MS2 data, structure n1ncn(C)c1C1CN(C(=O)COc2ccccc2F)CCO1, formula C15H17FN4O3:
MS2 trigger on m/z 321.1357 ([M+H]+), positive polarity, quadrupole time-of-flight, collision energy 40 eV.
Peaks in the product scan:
strong (>30%): 112.051 125.041 [C7H6FO+]
medium (5-30%): 84.057 [C3H6N3+] 99.069 110.072 137.083 209.105
Collision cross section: 167.2
